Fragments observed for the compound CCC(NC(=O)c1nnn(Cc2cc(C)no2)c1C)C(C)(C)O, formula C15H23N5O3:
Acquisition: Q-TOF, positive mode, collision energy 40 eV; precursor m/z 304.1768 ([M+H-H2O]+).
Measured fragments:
large (>30%): 96.0455 [C5H6NO+]
medium (5-30%): 108.0458 [C6H6NO+],124.0591,135.0694,137.0712,137.1078,149.0702,205.0714 [C9H9N4O2+]
small (<5%): 177.0630
CCS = 181.2
